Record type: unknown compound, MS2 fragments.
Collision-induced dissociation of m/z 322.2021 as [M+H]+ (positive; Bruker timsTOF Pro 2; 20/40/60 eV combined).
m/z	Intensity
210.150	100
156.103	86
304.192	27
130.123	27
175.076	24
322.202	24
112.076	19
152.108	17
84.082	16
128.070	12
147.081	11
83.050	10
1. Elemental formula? C18H27NO4
2. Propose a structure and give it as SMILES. C(C)OCC1CCN(C(=O)C(Oc2ccccc2)C(C)(C)O)C1
3. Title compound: 1-[3-(ethoxymethyl)pyrrolidin-1-yl]-3-hydroxy-3-methyl-2-phenoxybutan-1-one
